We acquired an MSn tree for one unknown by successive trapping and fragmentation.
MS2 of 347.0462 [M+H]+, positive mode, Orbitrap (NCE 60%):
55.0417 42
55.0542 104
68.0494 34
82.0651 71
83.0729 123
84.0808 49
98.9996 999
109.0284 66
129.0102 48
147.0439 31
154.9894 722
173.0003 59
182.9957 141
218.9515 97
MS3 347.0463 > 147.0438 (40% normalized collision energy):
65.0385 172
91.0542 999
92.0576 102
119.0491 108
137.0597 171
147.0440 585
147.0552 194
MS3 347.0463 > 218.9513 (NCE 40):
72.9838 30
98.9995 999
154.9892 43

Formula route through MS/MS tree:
C13H16ClN2O5S+ -(C6H12N2O)-> C7H4ClO4S+
What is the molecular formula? C13H15ClN2O5S. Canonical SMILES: NC(=O)C1CCCN(S(=O)(=O)c2ccc(C(=O)O)cc2Cl)C1.
